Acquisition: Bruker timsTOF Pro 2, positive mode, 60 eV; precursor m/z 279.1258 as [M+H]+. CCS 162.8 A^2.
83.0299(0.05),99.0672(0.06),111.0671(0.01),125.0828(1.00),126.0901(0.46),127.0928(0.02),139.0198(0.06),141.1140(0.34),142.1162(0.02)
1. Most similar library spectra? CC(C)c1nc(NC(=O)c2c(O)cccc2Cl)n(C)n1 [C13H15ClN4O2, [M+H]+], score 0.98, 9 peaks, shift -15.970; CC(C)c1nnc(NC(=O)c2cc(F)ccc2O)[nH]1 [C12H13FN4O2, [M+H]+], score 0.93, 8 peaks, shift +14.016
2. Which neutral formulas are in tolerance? C12H22O5S (-1.0 ppm), C13H15FN4O2 (+2.2 ppm), C8H16ClFN8 (+5.3 ppm), C10H19FN4O2S (-9.9 ppm); 21 CHNOPSFCl formulas within 10 ppm
3. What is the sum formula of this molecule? C13H15FN4O2
4. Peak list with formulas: 141.1140 C6H13N4+; 139.0198 C7H4FO2+; 99.0672 C3H7N4+
5. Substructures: amide, phenol, benzene ring, aryl fluoride
6. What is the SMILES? CC(C)c1nc(NC(=O)c2c(O)cccc2F)n(C)n1
